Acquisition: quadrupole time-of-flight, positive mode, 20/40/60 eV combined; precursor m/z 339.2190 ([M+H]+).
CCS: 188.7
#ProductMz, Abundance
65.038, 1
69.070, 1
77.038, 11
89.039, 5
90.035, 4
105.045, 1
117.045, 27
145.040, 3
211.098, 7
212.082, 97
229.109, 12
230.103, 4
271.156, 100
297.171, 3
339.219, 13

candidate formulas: C12H28ClFN8 (+2.3 ppm), C20H26N4O (+3.1 ppm), C19H30O5 (+7.1 ppm), C18H36Cl2O (-7.7 ppm); 23 CHNOPSFCl formulas within 10 ppm
formula: C20H26N4O
fragments: 271.156 C15H19N4O+, 229.109 C12H13N4O+, 212.082 C12H10N3O+, 211.098 C12H11N4+, 77.038 C6H5+
diagnostic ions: 77.038 = phenyl
groups: amide; benzene ring
smiles: CC1CC1CN(C(=O)c1nc(C2CC2)n(-c2ccccc2)n1)C(C)C
